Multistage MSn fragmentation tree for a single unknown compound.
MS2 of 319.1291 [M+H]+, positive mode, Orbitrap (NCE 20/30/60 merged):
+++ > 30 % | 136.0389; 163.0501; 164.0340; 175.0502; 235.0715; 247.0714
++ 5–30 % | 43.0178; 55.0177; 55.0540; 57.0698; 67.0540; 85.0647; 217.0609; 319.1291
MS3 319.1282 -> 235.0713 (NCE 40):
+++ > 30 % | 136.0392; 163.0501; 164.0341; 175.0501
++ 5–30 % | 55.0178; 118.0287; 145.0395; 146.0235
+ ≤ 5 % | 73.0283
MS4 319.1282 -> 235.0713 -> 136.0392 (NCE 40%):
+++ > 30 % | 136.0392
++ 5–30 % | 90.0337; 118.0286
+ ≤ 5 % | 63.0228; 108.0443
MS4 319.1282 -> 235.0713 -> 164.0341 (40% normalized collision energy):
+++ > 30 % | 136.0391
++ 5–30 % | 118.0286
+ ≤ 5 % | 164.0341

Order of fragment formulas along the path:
C16H19N2O5+ -(C5H8O)-> C11H11N2O4+ -(C4H5NO2)-> C7H6NO2+
FORMULA	C16H18N2O5
SMILES	O=C(O)CCN(C(=O)c1nccc2occc12)C1CCOCC1
